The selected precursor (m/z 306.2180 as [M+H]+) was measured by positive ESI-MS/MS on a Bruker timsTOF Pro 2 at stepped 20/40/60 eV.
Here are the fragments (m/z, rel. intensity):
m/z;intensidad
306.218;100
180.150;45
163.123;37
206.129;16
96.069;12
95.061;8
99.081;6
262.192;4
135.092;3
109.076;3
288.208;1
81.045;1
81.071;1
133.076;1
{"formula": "C17H27N3O2", "smiles": "CC1OCCCC1C(=O)N1CCC(Cc2nccn2C)CC1", "name": "4-[(1-methyl-1H-imidazol-2-yl)methyl]-1-(2-methyloxane-3-carbonyl)piperidine"}
